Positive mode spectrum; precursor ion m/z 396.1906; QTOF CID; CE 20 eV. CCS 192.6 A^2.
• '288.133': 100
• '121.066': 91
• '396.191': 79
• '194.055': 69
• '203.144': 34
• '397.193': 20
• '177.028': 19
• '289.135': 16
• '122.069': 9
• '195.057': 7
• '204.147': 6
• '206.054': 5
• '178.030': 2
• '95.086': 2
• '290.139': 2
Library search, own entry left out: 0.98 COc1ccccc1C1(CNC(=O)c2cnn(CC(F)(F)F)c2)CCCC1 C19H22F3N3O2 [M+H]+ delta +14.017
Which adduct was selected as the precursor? [M+H]+
Monoisotopic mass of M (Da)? 395.1821
Formula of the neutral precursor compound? C20H24F3N3O2
Best-matching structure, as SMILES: COc1ccc(C2(CNC(=O)c3cnn(CC(F)(F)F)c3)CCCCC2)cc1
